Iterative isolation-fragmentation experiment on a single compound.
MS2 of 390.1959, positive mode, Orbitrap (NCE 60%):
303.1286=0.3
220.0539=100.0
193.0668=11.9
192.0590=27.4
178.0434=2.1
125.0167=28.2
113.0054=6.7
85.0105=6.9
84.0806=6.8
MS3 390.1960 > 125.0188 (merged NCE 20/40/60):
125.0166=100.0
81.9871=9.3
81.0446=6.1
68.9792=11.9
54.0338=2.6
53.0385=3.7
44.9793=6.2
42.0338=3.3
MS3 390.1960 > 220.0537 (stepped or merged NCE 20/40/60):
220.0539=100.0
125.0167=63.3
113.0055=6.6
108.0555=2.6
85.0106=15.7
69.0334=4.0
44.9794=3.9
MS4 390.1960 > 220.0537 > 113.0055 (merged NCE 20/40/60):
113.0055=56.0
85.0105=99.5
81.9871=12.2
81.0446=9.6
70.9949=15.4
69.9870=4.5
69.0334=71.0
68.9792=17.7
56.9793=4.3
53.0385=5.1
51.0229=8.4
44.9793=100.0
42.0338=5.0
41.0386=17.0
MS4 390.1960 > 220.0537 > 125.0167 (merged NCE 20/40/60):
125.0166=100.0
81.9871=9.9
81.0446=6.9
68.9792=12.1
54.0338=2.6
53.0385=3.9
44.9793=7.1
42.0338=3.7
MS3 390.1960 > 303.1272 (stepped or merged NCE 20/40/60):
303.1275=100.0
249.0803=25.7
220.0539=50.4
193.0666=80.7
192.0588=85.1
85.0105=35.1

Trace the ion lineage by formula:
C19H28N5O2S+ -(C9H18N2O)-> C10H10N3OS+ -(C5H5NO)-> C5H5N2S+
C19H28N5O2S+ -(C4H9NO)-> C15H19N4OS+
Precursor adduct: [M+H]+. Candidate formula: C19H27N5O2S. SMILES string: Cc1nc(-c2ccn(C)n2)sc1CC(=O)N1CCC(N2CCOCC2)CC1.
